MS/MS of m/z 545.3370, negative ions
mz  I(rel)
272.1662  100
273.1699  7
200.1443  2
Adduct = [2M-H]-
Neutral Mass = 273.1729
Formula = C17H23NO2
Fragments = 272.1662 C17H22NO2-
Groups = carboxylic acid; tertiary amine; benzene ring; piperidine
Smiles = C(=O)(O)CCN1CCCC2(CCCc3ccccc32)C1
Instrument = Bruker timsTOF Pro 2
Collision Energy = stepped 20/40/60 eV
Ccs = 233.2
